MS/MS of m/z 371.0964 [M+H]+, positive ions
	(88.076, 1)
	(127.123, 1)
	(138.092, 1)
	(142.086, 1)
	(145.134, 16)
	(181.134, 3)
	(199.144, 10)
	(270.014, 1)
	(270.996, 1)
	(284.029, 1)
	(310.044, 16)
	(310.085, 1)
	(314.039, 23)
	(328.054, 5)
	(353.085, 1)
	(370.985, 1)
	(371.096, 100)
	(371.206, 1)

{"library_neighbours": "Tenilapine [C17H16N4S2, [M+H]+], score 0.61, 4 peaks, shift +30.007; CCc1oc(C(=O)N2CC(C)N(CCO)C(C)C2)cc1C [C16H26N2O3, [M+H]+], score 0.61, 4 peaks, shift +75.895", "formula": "C16H23BrN2O3", "precursor_ion": "C16H24BrN2O3+", "fragments": "328.054 C14H19BrNO3+, 314.039 C13H17BrNO3+, 310.044 C14H17BrNO2+, 199.144 C10H19N2O2+, 145.134 C7H17N2O+", "rdbe": "6", "smiles": "CC1CN(C(=O)CCOc2ccccc2Br)CCN1CCO", "instrument": "Orbitrap ID-X", "collision_energy": "NCE 20"}
